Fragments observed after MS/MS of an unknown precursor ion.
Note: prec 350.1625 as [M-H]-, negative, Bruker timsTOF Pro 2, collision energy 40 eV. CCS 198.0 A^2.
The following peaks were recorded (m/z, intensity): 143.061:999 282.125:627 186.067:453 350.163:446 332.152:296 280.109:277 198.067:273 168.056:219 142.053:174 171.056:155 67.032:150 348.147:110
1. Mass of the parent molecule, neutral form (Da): 351.1695
2. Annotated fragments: 332.152 C19H18N5O-; 282.125 C16H16N3O2-; 198.067 C11H8N3O-; 186.067 C10H8N3O-; 171.056 C10H7N2O-; 168.056 C10H6N3-; 143.061 C9H7N2-; 142.053 C9H6N2-
3. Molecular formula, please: C19H21N5O2
4. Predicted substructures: amide, alcohol, benzene ring, imidazole
5. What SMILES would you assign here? O=C(NC1CC(Cn2ccnc2)CC1O)c1ccc(-c2c[nH]cn2)cc1
6. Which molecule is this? rac-N-[(1R,2R)-2-hydroxy-4-[(1H-imidazol-1-yl)methyl]cyclopentyl]-4-(1H-imidazol-4-yl)benzamide
